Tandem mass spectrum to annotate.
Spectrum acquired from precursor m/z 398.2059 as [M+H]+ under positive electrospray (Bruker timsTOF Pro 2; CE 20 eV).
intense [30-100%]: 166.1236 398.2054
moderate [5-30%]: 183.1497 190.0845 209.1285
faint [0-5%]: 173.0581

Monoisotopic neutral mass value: 397.1977. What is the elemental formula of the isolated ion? C20H27F3N3O2+. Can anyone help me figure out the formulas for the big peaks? 209.1285 C11H17N2O2+, 190.0845 C9H11F3N+, 183.1497 C10H19N2O+. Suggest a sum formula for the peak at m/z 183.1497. C10H19N2O+. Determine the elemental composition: C20H26F3N3O2. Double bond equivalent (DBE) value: 8. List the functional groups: lactam, urea, benzene ring, trifluoromethyl. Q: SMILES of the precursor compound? O=C(NCc1ccccc1CC(F)(F)F)NC1CCCC(N2CCCC2=O)C1. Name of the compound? 1-[3-(2-oxopyrrolidin-1-yl)cyclohexyl]-3-{[2-(2,2,2-trifluoroethyl)phenyl]methyl}urea.
